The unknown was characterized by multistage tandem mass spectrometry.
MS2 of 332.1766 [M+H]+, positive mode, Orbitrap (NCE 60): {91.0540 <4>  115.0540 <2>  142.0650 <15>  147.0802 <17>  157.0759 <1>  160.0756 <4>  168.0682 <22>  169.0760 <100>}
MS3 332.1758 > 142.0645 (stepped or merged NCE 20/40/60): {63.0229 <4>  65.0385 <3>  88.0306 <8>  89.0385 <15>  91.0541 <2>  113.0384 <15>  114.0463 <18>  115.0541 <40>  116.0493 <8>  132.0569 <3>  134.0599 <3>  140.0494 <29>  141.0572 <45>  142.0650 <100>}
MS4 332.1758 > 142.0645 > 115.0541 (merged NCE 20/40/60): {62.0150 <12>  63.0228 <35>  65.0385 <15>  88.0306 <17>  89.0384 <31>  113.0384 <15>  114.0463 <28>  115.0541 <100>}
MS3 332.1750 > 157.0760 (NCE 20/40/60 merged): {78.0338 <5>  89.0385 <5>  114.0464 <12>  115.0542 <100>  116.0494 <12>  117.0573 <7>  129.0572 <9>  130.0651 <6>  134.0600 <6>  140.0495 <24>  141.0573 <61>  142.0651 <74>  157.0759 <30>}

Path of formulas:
C21H22N3O+ -(C11H14N2O)-> C10H8N+ -(CHN)-> C9H7+
C21H22N3O+ -(C11H13NO)-> C10H9N2+
Question: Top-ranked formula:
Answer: C21H21N3O
Question: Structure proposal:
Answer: c1(C(=O)NCc2cccnc2-c2ccncc2)ccc(CCC)cc1
